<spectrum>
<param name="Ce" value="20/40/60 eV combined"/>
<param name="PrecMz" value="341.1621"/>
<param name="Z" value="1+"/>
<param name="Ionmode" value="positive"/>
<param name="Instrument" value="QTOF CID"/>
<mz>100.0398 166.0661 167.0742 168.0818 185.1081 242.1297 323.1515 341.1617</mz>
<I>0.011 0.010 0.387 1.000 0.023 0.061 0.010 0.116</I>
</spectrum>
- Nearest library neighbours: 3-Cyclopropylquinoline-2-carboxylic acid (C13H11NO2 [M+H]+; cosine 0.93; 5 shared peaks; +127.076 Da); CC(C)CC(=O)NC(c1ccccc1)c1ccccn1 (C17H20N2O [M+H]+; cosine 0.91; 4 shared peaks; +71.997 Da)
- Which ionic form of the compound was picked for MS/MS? [M+H]+
- Possible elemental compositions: C15H21FN4O4 (+0.4 ppm), C14H28O7S (-2.2 ppm), C18H20N4O3 (+3.8 ppm), C17H24O7 (+7.7 ppm); 47 CHNOPSFCl formulas within 10 ppm
- Composition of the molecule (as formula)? C18H20N4O3
- Suggested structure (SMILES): CC(=O)NCC(=O)NCC(=O)NC(c1ccccc1)c1ccccn1
